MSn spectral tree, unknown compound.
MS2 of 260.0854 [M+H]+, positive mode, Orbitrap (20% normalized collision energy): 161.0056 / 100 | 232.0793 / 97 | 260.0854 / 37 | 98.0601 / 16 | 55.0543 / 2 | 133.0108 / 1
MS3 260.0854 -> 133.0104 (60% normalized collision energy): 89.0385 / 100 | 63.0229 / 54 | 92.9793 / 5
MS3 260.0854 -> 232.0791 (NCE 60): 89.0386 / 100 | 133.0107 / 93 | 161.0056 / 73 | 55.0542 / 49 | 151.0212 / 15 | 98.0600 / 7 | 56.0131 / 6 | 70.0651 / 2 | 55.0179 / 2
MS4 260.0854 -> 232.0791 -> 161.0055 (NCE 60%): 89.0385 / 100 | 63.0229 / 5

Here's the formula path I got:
C13H14N3OS+ -(N2)-> C13H14NOS+
Give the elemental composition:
C13H13N3OS
Structure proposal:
O=C(c1ccc(-c2csnn2)cc1)N1CCCC1
